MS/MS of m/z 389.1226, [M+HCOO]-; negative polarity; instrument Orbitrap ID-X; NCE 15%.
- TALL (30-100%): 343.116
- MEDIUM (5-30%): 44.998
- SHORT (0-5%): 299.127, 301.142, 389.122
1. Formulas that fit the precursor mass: C12H25FN2O4S2 (+1.2 ppm), C11H24N2O8S (-2.7 ppm), C15H24F4S2 (-3.4 ppm), C19H20O6 (-4.6 ppm); 39 CHNOPSFCl formulas within 5 ppm
2. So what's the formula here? C19H20O6
3. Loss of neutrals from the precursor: CH2O2 (formic acid from the adduct) to 343.116
4. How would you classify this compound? Lactones / Gamma butyrolactones
5. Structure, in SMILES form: CC1CC2(O)OC(=O)C3=C2C(CCC3)C12CC(c1ccoc1)OC2=O
